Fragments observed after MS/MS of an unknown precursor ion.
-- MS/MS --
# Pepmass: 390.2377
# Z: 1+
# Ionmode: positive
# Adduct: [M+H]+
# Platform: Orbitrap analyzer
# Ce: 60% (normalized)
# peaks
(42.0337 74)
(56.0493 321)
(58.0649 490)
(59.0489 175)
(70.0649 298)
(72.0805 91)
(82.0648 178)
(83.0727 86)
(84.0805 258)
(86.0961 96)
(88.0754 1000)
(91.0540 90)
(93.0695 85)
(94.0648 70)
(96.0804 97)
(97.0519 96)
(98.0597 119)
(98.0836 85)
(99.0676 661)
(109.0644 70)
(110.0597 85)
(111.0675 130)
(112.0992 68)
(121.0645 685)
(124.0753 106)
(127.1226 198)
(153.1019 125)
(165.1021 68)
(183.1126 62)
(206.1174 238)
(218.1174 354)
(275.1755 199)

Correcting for [M+H]+, the parent compound comes out at 390.2377 - 1.0073 = 389.2304 Da.
formula_candidates=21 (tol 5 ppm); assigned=C21H31N3O4; error=-2.7 ppm; rdbe=8
Peak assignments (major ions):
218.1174 C13H16NO2+, loss of C8H16N2O2
121.0645 C8H9O+, loss of C13H23N3O3
99.0676 C5H9NO+, loss of C16H23N2O3
88.0754 C4H10NO+, loss of C17H22N2O3
58.0649 C3H8N+, loss of C18H24N2O4
Suggested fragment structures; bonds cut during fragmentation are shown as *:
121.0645 *COc1cccc(C)c1
88.0754 *CN(*)CCOC
Answer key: 1-(2-METHOXYETHYL)-3-{4-[2-(3-METHYLPHENOXY)ACETYL]-1,4-DIAZEPAN-1-YL}PYRROLIDIN-2-ONE (C21H31N3O4); SMILES O(C)CCN1CCC(N2CCCN(C(=O)COc3cccc(C)c3)CC2)C1=O
Note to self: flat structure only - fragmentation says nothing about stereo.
